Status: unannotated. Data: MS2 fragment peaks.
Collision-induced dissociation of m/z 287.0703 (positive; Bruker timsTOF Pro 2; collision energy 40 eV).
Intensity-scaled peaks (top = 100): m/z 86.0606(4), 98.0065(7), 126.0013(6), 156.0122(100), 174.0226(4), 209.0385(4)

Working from [M+H]+: M = 287.0703 - 1.0073 = 286.0630 Da.
formula_candidates=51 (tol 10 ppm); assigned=C11H14N2O5S; error=+2.4 ppm; rdbe=6
Explained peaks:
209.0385 C9H9N2O2S+, loss of C2H6O3
156.0122 C6H6NO2S+, loss of C5H9NO3
126.0013 C5H4NOS+, loss of C6H11NO4
98.0065 C4H4NS+, loss of C7H11NO5
86.0606 C4H8NO+, loss of C7H7NO4S
Interpreted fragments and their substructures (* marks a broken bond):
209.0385 *Cc1nc(C(=O)N2CCOCC2*)cs1
156.0122 *C(=O)c1csc(COC)n1
126.0013 *c1csc(COC)n1
98.0065 *Cc1nc(*)cs1
Formula C11H14N2O5S - structure C(OC)c1nc(C(=O)N2CCOCC2C(=O)O)cs1.
